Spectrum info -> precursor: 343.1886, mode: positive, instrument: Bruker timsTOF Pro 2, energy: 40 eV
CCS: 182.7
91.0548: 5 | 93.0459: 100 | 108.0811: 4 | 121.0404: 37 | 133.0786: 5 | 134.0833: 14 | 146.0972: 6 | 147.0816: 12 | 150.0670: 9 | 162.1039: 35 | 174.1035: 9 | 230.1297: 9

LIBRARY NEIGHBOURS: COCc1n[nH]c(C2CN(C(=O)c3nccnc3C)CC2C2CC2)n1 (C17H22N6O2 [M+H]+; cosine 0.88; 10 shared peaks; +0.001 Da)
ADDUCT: [M+H]+
FORMULA: C17H22N6O2
PRECURSOR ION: C17H23N6O2+
SMILES: COCc1n[nH]c(C2CN(C(=O)c3cnc(C)cn3)CC2C2CC2)n1
